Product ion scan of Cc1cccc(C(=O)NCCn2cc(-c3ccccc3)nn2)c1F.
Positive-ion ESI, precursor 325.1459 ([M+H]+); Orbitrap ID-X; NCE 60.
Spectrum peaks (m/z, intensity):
137.039 999
180.082 184
109.045 79
